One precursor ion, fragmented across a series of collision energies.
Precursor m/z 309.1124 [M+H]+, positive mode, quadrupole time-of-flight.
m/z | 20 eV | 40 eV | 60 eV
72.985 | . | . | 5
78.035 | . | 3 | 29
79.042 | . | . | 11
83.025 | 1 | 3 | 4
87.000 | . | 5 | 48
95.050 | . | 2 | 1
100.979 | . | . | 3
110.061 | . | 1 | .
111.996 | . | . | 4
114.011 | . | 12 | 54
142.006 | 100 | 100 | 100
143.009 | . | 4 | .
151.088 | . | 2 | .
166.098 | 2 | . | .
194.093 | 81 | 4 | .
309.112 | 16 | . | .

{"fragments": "194.093 C9H12N3O2+, 142.006 C6H5ClNO+, 114.011 C5H5ClN+, 79.042 C5H5N+, 78.035 C5H4N+", "formula": "C14H17ClN4O2", "name": "1-(4-chloro-1-methyl-1H-pyrrole-2-carbonyl)-3-(3-methyl-1,2,4-oxadiazol-5-yl)piperidine", "smiles": "Cc1noc(C2CCCN(C(=O)c3cc(Cl)cn3C)C2)n1"}
